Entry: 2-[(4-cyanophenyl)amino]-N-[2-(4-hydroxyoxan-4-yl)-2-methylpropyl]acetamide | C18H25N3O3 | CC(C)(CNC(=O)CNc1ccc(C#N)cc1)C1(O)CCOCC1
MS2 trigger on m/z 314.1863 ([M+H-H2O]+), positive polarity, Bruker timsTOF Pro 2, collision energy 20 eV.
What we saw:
**Tall** 131.061 [C8H7N2+],188.082 [C10H10N3O+],314.187 [C18H24N3O2+],121.102 [C9H13+]
**Medium** 95.086 [C7H11+],284.176 [C17H22N3O+],156.139 [C9H18NO+],296.176 [C18H22N3O+],109.102 [C8H13+],176.083 [C9H10N3O+]
CCS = 186.8
